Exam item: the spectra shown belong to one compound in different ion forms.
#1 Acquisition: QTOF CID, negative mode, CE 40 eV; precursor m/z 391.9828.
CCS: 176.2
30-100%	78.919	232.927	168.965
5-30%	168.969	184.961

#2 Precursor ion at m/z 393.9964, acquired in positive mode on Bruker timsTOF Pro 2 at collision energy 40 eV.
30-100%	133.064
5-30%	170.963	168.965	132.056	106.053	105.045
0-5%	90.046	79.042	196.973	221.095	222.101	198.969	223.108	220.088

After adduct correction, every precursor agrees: 392.9901 from 391.9828 as [M-H]-, 392.9891 from 393.9964 as [M+H]+.
- Neutral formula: C14H12BrN5O2S
- Give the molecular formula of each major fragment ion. from the [M+H]+ precursor, 168.965 C7H6Br+, 90.046 C7H6+
- Which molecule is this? 4-bromo-3-methyl-N-[2-(1H-1,2,3,4-tetrazol-1-yl)phenyl]benzene-1-sulfonamide
- Best-matching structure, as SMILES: Cc1cc(S(=O)(=O)Nc2ccccc2-n2cnnn2)ccc1Br
